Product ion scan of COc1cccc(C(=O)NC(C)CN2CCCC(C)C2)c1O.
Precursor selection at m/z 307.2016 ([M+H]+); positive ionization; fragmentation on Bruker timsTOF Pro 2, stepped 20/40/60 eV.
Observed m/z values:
      peak        m/z     I(rel)        ion
-------------------------------------------
         1     77.039       0.04      C6H5+
         2     93.034       0.04     C6H5O+
         3    107.037       0.02    C6H5NO+
         4    108.021       0.09    C6H4O2+
         5    135.032       0.21   C7H5NO2+
         6    136.016       0.09
         7    140.144       0.09    C9H18N+
         8    150.056       0.15   C8H8NO2+
         9    151.040       0.61    C8H7O3+
        10    193.074       0.11
        11    208.098       1.00 C11H14NO3+
        12    307.202       0.73 C17H27N2O3+
CCS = 174.4
